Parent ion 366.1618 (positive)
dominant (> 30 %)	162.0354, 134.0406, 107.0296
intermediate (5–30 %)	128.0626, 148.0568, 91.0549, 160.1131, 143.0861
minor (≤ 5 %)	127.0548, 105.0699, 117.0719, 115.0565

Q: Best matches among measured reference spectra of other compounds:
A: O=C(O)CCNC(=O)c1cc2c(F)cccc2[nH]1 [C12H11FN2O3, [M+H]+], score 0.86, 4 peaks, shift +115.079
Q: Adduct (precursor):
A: [M+H]+
Q: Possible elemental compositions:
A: C21H20FN3O2 (+1.6 ppm), C18H21F2N3O3 (-1.6 ppm), C11H26F2N3O6P (+4.9 ppm), C9H17F6N9 (+9.3 ppm); 73 CHNOPSFCl formulas within 10 ppm
Q: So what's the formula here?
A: C21H20FN3O2
Q: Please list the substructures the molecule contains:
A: amide; benzene ring; indole; piperidine; aryl fluoride
Q: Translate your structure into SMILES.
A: C(N)(=O)C1(c2ccccc2)CCN(C(=O)c2cc3cc(F)ccc3[nH]2)CC1
Q: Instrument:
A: Bruker timsTOF Pro 2
Q: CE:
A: 60 eV
Q: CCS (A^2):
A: 186.5
